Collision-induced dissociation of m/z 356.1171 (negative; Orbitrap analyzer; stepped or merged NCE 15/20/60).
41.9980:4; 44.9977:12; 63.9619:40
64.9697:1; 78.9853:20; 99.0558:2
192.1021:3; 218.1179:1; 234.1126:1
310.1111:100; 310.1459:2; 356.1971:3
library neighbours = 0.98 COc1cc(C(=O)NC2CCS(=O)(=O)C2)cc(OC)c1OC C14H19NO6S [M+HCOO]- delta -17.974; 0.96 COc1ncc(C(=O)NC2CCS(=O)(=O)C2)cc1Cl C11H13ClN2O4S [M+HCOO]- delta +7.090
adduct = [M+HCOO]-
neutral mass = 311.1191
formula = C15H21NO4S
fragments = 310.1111 C15H20NO4S-, 192.1021 C11H14NO2-, 78.9853 CH3O2S-, 63.9619 O2S-, 41.9980 CNO-
diagnostic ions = 41.9980 = cyanate
groups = amide, sulfone, benzene ring
smiles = CCCCOc1ccc(C(=O)NC2CCS(=O)(=O)C2)cc1
